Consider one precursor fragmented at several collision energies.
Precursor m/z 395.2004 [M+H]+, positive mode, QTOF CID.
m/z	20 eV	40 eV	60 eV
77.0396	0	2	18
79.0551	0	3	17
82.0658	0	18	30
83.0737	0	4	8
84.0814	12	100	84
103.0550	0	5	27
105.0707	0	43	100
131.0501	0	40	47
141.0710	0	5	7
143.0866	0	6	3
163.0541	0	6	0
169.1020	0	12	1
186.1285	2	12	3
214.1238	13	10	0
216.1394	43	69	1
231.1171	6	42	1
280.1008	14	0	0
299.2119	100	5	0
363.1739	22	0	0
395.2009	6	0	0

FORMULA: C20H30N2O4S
SMILES: C1CCN(C(=O)Cc2cccc(COC)c2)CC1S(=O)(=O)NC1CCCC1
